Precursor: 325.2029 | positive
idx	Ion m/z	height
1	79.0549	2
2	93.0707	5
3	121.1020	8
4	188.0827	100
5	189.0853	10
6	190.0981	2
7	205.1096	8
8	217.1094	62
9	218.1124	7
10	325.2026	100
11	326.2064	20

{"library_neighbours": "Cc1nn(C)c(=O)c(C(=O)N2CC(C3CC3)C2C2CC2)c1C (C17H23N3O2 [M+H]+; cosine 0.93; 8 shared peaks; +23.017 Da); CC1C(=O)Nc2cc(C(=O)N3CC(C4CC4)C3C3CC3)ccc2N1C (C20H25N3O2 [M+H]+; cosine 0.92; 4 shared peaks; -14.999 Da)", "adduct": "[M+H]+", "neutral_mass": "324.1950", "formula": "C19H24N4O", "fragments": "217.1094 C11H13N4O+, 205.1096 C10H13N4O+, 188.0827 C10H10N3O+, 121.1020 C9H13+, 93.0707 C7H9+", "smiles": "CCn1ncc2cc(C(=O)N3CC4(CCC4)C3C3CC3)c(C)nc21", "name": "1-cyclopropyl-2-{1-ethyl-6-methyl-1H-pyrazolo[3,4-b]pyridine-5-carbonyl}-2-azaspiro[3.3]heptane", "instrument": "Bruker timsTOF Pro 2", "collision_energy": "20 eV", "ccs": "184.1"}
